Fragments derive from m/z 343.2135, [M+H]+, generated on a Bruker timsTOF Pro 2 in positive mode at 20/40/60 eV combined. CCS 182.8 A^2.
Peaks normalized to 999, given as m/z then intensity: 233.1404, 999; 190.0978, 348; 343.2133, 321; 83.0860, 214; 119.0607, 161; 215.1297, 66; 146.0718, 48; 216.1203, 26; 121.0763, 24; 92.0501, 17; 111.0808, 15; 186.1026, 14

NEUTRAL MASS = 342.2056
PRECURSOR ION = C19H27N4O2+
FRAGMENTS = 233.1404 C12H17N4O+; 190.0978 C10H12N3O+; 83.0860 C6H11+
FORMULA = C19H26N4O2
RDBE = 9
GROUPS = amide; piperazine; pyrimidine
SMILES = O=C(c1ccnc(C2CC2)n1)N1CCN(C(=O)C2CCCCC2)CC1
